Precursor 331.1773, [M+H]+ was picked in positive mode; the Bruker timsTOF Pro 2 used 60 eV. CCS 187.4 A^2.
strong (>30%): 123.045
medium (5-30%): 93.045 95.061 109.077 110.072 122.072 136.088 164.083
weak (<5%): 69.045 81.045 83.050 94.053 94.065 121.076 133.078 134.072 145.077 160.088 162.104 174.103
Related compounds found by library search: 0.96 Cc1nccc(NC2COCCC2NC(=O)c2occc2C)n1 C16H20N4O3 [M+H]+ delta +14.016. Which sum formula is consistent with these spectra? C17H22N4O3. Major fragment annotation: 136.088 C7H10N3+, 123.045 C7H7O2+, 122.072 C6H8N3+, 110.072 C5H8N3+, 95.061 C5H7N2+. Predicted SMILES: Cc1nccc(NC2COCCC2NC(=O)c2cc(C)c(C)o2)n1.
